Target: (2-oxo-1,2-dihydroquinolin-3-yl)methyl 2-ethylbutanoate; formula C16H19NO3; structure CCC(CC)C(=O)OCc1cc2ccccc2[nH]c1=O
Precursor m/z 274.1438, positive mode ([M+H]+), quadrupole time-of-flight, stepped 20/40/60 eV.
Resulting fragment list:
130.0640 : 0.91
158.0624 : 1.00
158.0695 : 0.46
194.1314 : 0.06
244.1452 : 0.10
Collision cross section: 238.0
